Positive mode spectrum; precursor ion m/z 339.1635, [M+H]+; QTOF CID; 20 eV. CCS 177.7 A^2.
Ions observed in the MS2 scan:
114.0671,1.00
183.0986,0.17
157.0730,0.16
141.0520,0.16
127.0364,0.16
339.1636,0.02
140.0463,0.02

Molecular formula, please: C16H20F2N4O2. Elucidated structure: c1(CNC(=O)NC(c2ccc(F)cc2F)C(C)(C)C)noc(C)n1. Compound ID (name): 1-[1-(2,4-difluorophenyl)-2,2-dimethylpropyl]-3-[(5-methyl-1,2,4-oxadiazol-3-yl)methyl]urea.
